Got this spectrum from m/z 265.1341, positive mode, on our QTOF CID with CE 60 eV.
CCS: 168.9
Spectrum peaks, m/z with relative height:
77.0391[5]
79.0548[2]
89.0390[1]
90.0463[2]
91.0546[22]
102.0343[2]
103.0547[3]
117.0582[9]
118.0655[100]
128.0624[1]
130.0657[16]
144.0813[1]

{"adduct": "[M+H]+", "formula": "C17H16N2O", "groups": "aniline nitrogen, nitrile, benzene ring", "smiles": "N#Cc1ccc(OCCN2CCc3ccccc32)cc1", "name": "4-[2-(2,3-dihydro-1H-indol-1-yl)ethoxy]benzonitrile"}
